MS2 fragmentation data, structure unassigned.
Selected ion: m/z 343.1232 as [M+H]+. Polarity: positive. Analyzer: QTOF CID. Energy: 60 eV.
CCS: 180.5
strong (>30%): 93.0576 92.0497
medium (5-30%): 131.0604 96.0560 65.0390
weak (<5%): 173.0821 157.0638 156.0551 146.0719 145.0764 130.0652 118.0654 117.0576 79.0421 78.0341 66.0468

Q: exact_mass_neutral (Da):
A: 342.1150
Q: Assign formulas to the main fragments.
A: 96.0560 C4H6N3+, 93.0576 C6H7N+, 92.0497 C6H6N+
Q: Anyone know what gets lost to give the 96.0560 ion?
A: C13H13NO2S
Q: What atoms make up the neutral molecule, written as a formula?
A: C17H18N4O2S
Q: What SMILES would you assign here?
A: CCc1ccc(S(=O)(=O)Nc2ccn(Cc3ccccn3)n2)cc1
Q: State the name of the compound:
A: 4-ethyl-N-{1-[(pyridin-2-yl)methyl]-1H-pyrazol-3-yl}benzene-1-sulfonamide
